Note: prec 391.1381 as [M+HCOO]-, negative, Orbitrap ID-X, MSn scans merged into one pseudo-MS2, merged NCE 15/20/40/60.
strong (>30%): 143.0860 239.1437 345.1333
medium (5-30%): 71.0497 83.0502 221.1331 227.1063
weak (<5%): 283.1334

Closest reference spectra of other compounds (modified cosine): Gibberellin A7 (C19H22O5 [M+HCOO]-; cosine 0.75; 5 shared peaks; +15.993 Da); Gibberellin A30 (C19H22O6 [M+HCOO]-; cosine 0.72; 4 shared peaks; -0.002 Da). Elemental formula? C19H22O6. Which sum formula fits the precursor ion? C20H23O8-. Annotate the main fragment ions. 345.1333 C19H21O6-, 283.1334 C18H19O3-, 239.1437 C17H19O-, 227.1063 C15H15O2-, 221.1331 C17H17-, 143.0860 C11H11-, 83.0502 C5H7O-, 71.0497 C4H7O-. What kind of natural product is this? Terpenoids; Diterpenoids; Gibberellins. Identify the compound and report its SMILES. C=C1CC23CC1(O)CCC2C12C=CC(O)C(C)(C(=O)O1)C2C3C(=O)O. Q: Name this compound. Gibberellins. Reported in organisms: Prunus persica, Prunus davidiana, Prunus cerasus, Prunus avium, among others.
